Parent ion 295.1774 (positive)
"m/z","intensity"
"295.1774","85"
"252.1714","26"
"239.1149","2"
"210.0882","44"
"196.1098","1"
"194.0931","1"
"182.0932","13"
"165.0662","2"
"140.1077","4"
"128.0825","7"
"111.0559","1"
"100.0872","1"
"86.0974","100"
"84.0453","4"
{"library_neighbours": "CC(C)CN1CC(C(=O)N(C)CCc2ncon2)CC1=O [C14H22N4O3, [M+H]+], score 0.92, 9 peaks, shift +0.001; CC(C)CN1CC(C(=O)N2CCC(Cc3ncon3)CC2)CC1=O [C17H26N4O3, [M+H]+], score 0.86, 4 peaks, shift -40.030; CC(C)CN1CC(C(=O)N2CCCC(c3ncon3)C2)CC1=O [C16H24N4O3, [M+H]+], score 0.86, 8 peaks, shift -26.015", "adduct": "[M+H]+", "neutral_mass": "294.1692", "candidate_formulas": "C14H22N4O3 (+3.2 ppm), C9H23ClN8O (+6.1 ppm), C14H25ClF2N2 (+9.1 ppm); 14 CHNOPSFCl formulas within 10 ppm", "formula": "C14H22N4O3", "fragments": "252.1714 C13H22N3O2+; 210.0882 C9H12N3O3+; 182.0932 C8H12N3O2+; 140.1077 C8H14NO+; 128.0825 C5H10N3O+; 86.0974 C5H12N+; 84.0453 C4H6NO+", "smiles": "C1(C(=O)NCC(C)c2ncon2)CC(=O)N(CC(C)C)C1", "name": "1-(2-methylpropyl)-N-[2-(1,2,4-oxadiazol-3-yl)propyl]-5-oxopyrrolidine-3-carboxamide", "instrument": "Bruker timsTOF Pro 2", "collision_energy": "20 eV", "ccs": "168.7"}
